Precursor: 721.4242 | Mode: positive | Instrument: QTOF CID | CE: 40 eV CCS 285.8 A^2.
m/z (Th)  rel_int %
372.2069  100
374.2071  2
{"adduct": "[2M+Na]+", "neutral_mass": "349.2166", "formula": "C19H28FN3O2"}
